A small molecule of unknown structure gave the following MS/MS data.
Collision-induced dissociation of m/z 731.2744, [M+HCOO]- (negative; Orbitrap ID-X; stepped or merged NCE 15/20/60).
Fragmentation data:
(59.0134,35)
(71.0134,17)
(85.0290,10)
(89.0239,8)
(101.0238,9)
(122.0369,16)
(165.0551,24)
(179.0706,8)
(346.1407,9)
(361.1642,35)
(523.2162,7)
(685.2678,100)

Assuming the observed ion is [M+HCOO]-, M is 731.2744 - 44.9982 = 686.2762 Da.
503 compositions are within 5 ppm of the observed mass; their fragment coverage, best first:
C34H40F2N4O9 -0.2 ppm, 100%
C35H40Cl2N10O -0.2 ppm, 100%
C32H46O16 -3.5 ppm, 100%
Tied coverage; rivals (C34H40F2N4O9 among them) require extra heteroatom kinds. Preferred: C32H46O16, -3.5 ppm, RDBE 10.
Fragment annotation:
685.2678 C32H45O16-, loss of formic acid from the adduct (CH2O2)
361.1642 C20H25O6-, loss of C13H22O12
346.1407 C19H22O6-, loss of C14H25O12
179.0706 C10H11O3-, loss of C23H36O15
122.0369 C7H6O2-, loss of C26H41O16
101.0238 C4H5O3-, loss of C29H42O15
85.0290 C4H5O2-, loss of C29H42O16
71.0134 C3H3O2-, loss of C30H44O16
59.0134 C2H3O2-, loss of C31H44O16; acetate or sugar cross-ring ion
Interpreted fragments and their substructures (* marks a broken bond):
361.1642 *OCC(Cc1ccc(O)c(OC)c1)C(CO*)Cc1ccc(O)c(OC)c1
Source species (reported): Linum usitatissimum
Identity: Secoisolariciresinol diglucoside, C32H46O16, structure COc1cc(CC(COC2OC(CO)C(O)C(O)C2O)C(COC2OC(CO)C(O)C(O)C2O)Cc2ccc(O)c(OC)c2)ccc1O.
